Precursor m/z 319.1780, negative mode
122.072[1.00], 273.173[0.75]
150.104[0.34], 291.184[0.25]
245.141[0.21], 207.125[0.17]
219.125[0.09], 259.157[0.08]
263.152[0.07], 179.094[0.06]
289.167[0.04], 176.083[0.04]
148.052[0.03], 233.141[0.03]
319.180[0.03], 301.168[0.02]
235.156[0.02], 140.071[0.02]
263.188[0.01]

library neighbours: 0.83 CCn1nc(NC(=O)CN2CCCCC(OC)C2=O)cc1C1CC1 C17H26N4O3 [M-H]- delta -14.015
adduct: [M-H]-
formula: C16H24N4O3
fragments: 291.184 C15H23N4O2-, 273.173 C15H21N4O-, 259.157 C14H19N4O-, 245.141 C13H17N4O-, 219.125 C11H15N4O-, 207.125 C10H15N4O-, 150.104 C8H12N3-, 122.072 C6H8N3-
smiles: CCn1nc(NC(=O)CN2CCCCC(O)C2=O)cc1C1CC1
instrument: Bruker timsTOF Pro 2
collision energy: 40 eV
ccs: 184.7
